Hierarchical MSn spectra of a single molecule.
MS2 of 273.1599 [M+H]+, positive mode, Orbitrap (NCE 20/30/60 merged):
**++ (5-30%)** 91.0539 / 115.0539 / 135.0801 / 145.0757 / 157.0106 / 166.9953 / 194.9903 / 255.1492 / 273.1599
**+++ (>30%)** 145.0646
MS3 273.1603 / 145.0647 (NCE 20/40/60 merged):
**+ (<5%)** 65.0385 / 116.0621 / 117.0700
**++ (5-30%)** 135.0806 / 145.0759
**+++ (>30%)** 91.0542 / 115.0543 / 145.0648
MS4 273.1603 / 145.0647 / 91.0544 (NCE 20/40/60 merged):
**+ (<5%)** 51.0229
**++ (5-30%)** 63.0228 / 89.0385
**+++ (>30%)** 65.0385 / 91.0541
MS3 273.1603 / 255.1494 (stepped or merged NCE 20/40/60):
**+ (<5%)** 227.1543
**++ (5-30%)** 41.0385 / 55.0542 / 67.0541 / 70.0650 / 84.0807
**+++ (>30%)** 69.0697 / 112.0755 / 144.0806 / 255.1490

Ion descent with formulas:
C16H21N2O2+, minus C6H12N2O gives C10H9O+, minus C3H2O gives C7H7+
C16H21N2O2+, minus H2O gives C16H19N2O+
What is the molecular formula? C16H20N2O2
Predicted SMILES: O=C(NC1CCCCNC1=O)c1ccc2c(c1)CCC2
